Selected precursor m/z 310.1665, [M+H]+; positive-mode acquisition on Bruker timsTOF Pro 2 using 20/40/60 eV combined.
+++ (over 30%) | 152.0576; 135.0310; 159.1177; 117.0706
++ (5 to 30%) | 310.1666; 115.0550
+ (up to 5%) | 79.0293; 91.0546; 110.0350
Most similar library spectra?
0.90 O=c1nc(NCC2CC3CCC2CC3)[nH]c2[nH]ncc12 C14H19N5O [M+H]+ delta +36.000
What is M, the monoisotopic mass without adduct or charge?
309.1590
Candidate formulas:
C9H21ClFN9 (-0.1 ppm), C17H19N5O (+0.9 ppm), C15H24N3O2P (-4.5 ppm), C16H23NO5 (+5.2 ppm), C10H24N5O4P (+8.5 ppm); 20 CHNOPSFCl formulas within 10 ppm
Neutral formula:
C17H19N5O
What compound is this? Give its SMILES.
CC(C)c1ccc2c(c1)C(Nc1nc(=O)c3cn[nH]c3[nH]1)CC2
